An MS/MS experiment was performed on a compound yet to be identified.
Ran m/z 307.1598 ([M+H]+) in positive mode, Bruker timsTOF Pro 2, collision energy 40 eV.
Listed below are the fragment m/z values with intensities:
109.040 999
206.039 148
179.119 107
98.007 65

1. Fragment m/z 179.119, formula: C10H15N2O+
2. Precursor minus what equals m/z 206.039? C6H15N
3. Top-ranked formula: C15H22N4OS
4. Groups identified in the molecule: amide, pyrazole, thiazole
5. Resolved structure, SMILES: c1(C)cc(C(=O)N(C)Cc2cscn2)nn1C(CC)CC
